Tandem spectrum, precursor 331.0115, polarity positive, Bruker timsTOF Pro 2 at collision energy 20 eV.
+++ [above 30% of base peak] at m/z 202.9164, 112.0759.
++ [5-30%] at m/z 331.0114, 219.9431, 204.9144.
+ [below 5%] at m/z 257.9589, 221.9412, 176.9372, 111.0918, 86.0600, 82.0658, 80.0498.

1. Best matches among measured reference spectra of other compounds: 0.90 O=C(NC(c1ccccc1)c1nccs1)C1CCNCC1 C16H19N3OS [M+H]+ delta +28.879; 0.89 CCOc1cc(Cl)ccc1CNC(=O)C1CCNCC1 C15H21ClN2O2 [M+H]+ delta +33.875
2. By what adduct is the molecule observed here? [M+H]+
3. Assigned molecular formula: C12H15BrN2O2S
4. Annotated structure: N(C1COC1)C1CN(C(=O)c2cc(C)sc2Br)C1
